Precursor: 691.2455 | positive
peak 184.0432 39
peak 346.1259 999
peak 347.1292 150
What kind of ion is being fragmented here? [2M+H]+
Formula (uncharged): C19H17F2NO3
Instrument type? Bruker timsTOF Pro 2
Which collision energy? 20 eV
